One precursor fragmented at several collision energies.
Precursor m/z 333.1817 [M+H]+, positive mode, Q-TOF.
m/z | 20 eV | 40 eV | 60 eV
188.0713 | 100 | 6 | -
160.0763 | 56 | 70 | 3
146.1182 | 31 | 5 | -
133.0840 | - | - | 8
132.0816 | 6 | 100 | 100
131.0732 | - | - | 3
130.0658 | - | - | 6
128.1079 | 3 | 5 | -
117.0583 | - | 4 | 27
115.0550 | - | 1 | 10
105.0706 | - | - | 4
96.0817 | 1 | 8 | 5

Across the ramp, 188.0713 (C11H10NO2+) is the base peak at the low end and 132.0816 (C9H10N+) at the high end.
Question: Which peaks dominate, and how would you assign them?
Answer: 188.0713 C11H10NO2+, 160.0763 C10H10NO+, 146.1182 C7H16NO2+, 132.0816 C9H10N+, 117.0583 C8H7N+, 115.0550 C9H7+
Question: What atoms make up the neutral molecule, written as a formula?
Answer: C18H24N2O4
Question: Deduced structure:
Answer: COCC1(O)CCN(C(=O)CN2C(=O)CCc3ccccc32)CC1
